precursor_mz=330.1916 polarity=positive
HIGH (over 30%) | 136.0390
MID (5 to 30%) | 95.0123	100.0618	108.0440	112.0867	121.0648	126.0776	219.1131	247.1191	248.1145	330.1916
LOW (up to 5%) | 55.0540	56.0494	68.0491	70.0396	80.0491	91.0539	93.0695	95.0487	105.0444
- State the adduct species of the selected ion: [M+H]+
- Provide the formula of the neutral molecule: C17H23N5O2
- Product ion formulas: 219.1131 C12H15N2O2+; 136.0390 C7H6NO2+; 112.0867 C5H10N3+
- Compound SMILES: CCCn1cnnc1C1CCCCN1C(=O)c1ccc(OC)nc1
- Which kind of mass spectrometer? Orbitrap ID-X
- Which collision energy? stepped or merged NCE 20/30/60
